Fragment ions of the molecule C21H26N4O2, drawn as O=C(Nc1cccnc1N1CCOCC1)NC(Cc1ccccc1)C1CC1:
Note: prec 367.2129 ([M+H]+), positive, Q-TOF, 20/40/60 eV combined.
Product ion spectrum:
91.0552 ... 45 [C7H7+]
93.0454 ... 6 [C5H5N2+]
120.0566 ... 14 [C6H6N3+]
134.0716 ... 10 [C7H8N3+]
135.0792 ... 5
136.0879 ... 22 [C7H10N3+]
145.1018 ... 11 [C11H13+]
162.0670 ... 29 [C8H8N3O+]
180.1139 ... 100 [C9H14N3O+]
206.0932 ... 94 [C10H12N3O2+]
223.1196 ... 6 [C10H15N4O2+]
367.2138 ... 51 [C21H27N4O2+]
CCS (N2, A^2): 187.7
